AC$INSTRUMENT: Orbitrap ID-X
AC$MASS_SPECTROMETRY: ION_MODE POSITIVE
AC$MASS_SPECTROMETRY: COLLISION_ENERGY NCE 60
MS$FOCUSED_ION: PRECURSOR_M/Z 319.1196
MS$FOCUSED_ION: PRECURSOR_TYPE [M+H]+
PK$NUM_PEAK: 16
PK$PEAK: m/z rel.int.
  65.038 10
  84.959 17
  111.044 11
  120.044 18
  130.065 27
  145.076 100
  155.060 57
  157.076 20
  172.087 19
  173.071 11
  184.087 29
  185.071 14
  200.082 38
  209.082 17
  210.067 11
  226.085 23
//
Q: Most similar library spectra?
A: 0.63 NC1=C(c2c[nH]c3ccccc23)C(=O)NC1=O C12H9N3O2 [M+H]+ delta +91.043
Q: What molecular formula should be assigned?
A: C18H14N4O2
Q: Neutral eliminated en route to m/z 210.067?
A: C6H7NO
Q: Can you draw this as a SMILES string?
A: n1cnc2[nH]c(-c3cccc(N)c3)cc2c1Oc1cccc(O)c1
